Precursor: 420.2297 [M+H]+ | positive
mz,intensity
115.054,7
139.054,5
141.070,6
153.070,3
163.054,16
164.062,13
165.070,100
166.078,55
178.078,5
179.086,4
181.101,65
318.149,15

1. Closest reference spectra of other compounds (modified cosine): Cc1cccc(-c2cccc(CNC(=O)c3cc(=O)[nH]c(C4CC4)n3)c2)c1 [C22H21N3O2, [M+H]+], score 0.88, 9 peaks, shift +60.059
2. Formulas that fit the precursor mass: C17H33F4N3O2S (-1.3 ppm), C25H29N3O3 (+3.7 ppm), C23H31F2N3S (+4.2 ppm); 42 CHNOPSFCl formulas within 5 ppm
3. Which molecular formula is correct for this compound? C25H29N3O3
4. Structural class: Benzenoids > Benzene and substituted derivatives > Biphenyls and derivatives
5. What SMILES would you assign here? c1(-c2ccccc2)cccc(COc2ccc(CNCCNC(C)=O)c(OC)n2)c1C
6. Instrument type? Orbitrap ID-X, MSn scans merged into one pseudo-MS2
7. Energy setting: merged NCE 15/20/30/40/45/60
